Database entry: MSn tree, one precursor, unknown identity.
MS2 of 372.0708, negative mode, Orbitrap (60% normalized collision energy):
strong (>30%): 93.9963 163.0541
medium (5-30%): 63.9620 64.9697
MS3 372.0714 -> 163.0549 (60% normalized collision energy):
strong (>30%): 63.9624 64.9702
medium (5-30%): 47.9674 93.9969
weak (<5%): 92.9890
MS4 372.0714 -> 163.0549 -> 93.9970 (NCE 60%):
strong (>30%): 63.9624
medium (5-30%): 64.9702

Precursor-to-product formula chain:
C11H17ClF2N5O3S- -(C6H6ClF2N3O)-> C5H11N2O2S- -(C4H7N)-> CH4NO2S-
ADDUCT	[M+Cl]-
FORMULA	C11H17F2N5O3S
NAME	N-[5-(difluoromethyl)-1-methyl-1H-pyrazol-4-yl]-3-(methylsulfamoyl)pyrrolidine-1-carboxamide
SMILES	CNS(=O)(=O)C1CCN(C(=O)Nc2cnn(C)c2C(F)F)C1
